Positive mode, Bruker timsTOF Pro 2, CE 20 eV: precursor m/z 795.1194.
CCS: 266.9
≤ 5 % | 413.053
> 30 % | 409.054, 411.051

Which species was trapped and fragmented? [2M+Na]+
Which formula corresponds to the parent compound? C17H14ClF3N2O3
Formula, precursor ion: C34H28Cl2F6N4NaO6+
From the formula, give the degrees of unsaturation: 10
